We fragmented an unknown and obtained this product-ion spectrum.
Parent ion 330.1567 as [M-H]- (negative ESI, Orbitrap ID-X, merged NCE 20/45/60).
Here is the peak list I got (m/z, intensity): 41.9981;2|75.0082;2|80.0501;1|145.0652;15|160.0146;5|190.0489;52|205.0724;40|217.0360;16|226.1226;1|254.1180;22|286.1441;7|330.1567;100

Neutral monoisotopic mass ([M-H]-): 330.1567 + 1.0073 = 331.1640 Da
Candidates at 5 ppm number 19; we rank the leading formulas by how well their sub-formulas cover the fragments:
C16H21N5O3 -1.4 ppm, 96%
C11H22ClN9O +1.2 ppm, 81%
C13H25ClF3N3O +0.5 ppm, 70%
C9H26FN7OS2 +4.7 ppm, 70%
Top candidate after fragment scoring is C16H21N5O3 at -1.4 ppm with RDBE 9.
Key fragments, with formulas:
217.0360 C9H5N4O3-, loss of C7H15N
205.0724 C9H9N4O2-, loss of C7H11NO
190.0489 C8H6N4O2-, loss of C8H14NO
Substructures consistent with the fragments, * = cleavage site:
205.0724 *Nc1cnc2c(c1)c(=O)n(C)c(=O)n2C
Note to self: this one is n1cc(NC(=O)CCC2CCNC2)cc2c(=O)n(C)c(=O)n(C)c12, C16H21N5O3.
